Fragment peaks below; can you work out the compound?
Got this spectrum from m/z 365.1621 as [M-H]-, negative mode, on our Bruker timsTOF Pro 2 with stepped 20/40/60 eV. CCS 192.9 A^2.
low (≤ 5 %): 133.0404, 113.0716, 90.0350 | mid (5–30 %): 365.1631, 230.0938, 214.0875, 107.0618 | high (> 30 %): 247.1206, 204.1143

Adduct [M-H]- -> M = 365.1621 + 1.0073 = 366.1694 Da
Note: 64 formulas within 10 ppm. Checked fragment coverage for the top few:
C20H22N4O3 +0.5 ppm, 100%
C13H22N10OS -1.4 ppm, 100%
C10H20F2N10O3 +1.6 ppm, 100%
C17H23FN4O4 -2.6 ppm, 100%
Fragment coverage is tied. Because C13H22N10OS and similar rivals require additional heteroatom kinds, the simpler C20H22N4O3 is chosen (+0.5 ppm; RDBE 12).
Explaining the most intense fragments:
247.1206 C12H15N4O2-, loss of C8H6O
230.0938 C12H12N3O2-, loss of C8H9NO
214.0875 C13H12NO2-, loss of C7H9N3O
204.1143 C11H14N3O-, loss of C9H7NO2
107.0618 C6H7N2-, loss of C14H14N2O3
Fragment-to-structure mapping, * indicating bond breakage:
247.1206 *N1CCCC1C(=O)Nc1cccc(NC(N)=O)c1
214.0875 *C(=O)C1CCCN1C(=O)Cc1ccccc1
204.1143 *Nc1cccc(NC(=O)C2CCCN2*)c1
107.0618 *Nc1cccc(N*)c1
On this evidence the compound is N-[3-(carbamoylamino)phenyl]-1-(2-phenylacetyl)pyrrolidine-2-carboxamide (C20H22N4O3), SMILES NC(=O)Nc1cccc(NC(=O)C2CCCN2C(=O)Cc2ccccc2)c1.
